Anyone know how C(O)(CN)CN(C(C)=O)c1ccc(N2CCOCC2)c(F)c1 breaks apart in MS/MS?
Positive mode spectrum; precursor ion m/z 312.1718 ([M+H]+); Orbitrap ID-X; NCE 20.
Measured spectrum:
major: 295.1452 [C15H20FN2O3+] / 312.1716 [C15H23FN3O3+]. moderate: 116.0704 [C5H10NO2+] / 191.1177 [C11H15N2O+] / 195.0926 [C10H12FN2O+] / 235.1240 [C13H16FN2O+] / 294.1613 [C15H21FN3O2+]. minor: 56.0493 [C3H6N+] / 196.1006 [C10H13FN2O+] / 209.1087 [C11H14FN2O+] / 239.1190 [C12H16FN2O2+].
